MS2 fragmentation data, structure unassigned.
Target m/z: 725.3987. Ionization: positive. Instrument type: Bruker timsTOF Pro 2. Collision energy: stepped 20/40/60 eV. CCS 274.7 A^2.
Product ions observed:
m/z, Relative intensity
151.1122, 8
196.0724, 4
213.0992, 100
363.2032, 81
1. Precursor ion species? [2M+H]+
2. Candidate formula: C18H26N4O4
3. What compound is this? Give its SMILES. COC1COCC1n1cc(C(=O)NC23CC4CC(CC(O)(C4)C2)C3)nn1
